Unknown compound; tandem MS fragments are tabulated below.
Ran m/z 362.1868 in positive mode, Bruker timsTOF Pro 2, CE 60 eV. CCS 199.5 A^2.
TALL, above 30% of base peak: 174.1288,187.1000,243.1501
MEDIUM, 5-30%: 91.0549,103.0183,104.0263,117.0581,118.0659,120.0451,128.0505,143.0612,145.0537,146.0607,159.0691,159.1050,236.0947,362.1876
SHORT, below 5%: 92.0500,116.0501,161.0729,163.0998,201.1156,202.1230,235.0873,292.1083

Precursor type [M+H]+; M(neutral) = 362.1868 - 1.0073 = 361.1795 Da.
Within 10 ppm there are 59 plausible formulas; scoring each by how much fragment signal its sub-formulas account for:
C22H23N3O2 +1.4 ppm, 100%
C19H24FN3O3 -1.8 ppm, 96%
C17H24ClN7 +3.7 ppm, 97%
C15H20FN9O +5.6 ppm, 97%
Given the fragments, C22H23N3O2 is the most plausible formula (+1.4 ppm; RDBE 13).
Working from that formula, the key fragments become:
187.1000 C12H13NO+, loss of C10H11N2O
174.1288 C12H16N+, loss of C10H8N2O2
159.1050 C11H13N+, loss of C11H11N2O2
146.0607 C9H8NO+, loss of C13H16N2O
145.0537 C9H7NO+, loss of C13H17N2O
120.0451 C7H6NO+, loss of C15H18N2O
118.0659 C8H8N+, loss of C14H16N2O2
117.0581 C8H7N+, loss of C14H17N2O2
103.0183 C7H3O+, loss of C15H21N3O
Possible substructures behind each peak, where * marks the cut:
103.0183 *C(=O)c1ccc(*)cc1
Identified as Cc1nc2ccccc2c(=O)n1-c1ccc(C(=O)N2CCC(C)(C)C2)cc1 (molecular formula C22H23N3O2).
